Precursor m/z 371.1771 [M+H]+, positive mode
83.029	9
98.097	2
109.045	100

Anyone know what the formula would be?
C21H23FN2O3
MS2 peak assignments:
109.045 C7H6F+
Q: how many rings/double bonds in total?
11
Tentative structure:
O=C(COc1ccccc1C(=O)N1CCCCC1)NCc1ccc(F)cc1
Which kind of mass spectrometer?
Bruker timsTOF Pro 2
CE:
60 eV
CCS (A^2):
191.4
